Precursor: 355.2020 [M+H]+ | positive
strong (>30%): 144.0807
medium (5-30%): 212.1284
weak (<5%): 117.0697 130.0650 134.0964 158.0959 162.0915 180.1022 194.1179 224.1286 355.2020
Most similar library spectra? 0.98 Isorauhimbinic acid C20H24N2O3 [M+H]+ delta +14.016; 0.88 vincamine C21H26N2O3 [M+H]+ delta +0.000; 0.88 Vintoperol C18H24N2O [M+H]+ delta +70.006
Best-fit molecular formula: C21H26N2O3
Formula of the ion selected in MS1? C21H27N2O3+
rdbe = 10
Predicted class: Alkaloids and derivatives > Yohimbine alkaloids
Q: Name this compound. .beta.-Yohimbine
What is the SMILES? COC(=O)C1C(O)CCC2CN3CCc4c([nH]c5ccccc45)C3CC21
Most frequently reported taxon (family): Apocynaceae
MS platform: Orbitrap ID-X
Collision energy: 45% (normalized)
